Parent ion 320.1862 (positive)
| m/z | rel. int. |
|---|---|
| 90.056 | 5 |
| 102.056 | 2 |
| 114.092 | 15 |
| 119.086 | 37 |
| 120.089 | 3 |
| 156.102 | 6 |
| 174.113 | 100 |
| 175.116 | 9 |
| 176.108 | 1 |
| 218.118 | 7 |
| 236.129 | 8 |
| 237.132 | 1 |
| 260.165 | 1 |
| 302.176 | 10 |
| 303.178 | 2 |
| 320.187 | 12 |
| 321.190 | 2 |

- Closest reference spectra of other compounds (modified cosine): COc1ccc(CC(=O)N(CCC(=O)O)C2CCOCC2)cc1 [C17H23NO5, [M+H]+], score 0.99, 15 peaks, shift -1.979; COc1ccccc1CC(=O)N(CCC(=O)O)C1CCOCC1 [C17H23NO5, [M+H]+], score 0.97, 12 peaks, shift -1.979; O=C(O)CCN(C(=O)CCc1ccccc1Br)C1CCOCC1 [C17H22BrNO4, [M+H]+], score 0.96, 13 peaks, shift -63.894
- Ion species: [M+H]+
- Deduce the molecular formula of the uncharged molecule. C18H25NO4
- Give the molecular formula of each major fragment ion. 302.176 C18H24NO3+; 236.129 C13H18NO3+; 218.118 C13H16NO2+; 174.113 C8H16NO3+; 156.102 C8H14NO2+; 119.086 C9H11+; 114.092 C6H12NO+; 90.056 C3H8NO2+
- Loss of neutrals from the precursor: H2O (water) to 302.176
- Structure, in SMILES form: Cc1ccc(C)c(CC(=O)N(CCC(=O)O)C2CCOCC2)c1
- So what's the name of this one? 3-[2-(2,5-dimethylphenyl)-N-(oxan-4-yl)acetamido]propanoic acid
- Which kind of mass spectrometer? Bruker timsTOF Pro 2
- Collision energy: 20 eV
- CCS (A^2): 175.1
